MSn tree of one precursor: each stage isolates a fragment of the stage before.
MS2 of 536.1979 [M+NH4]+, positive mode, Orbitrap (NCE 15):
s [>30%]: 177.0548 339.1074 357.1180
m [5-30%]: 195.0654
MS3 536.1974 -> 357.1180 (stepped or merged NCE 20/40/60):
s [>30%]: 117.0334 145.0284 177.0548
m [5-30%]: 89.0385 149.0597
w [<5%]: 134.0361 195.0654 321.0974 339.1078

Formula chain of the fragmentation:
C22H34NO14+ -(C6H13NO5)-> C16H21O9+
formula	C22H30O14
class	Hydroxycinnamic acids and derivatives
np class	Shikimates and Phenylpropanoids / Phenylpropanoids (C6-C3) / Cinnamic acids and derivatives
smiles	C(O)C1OC(CO)(OC2OC(COC(=O)C=Cc3ccc(O)c(OC)c3)C(O)C(O)C2O)C(O)C1O
name	Arillatose B
reported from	Beta vulgaris
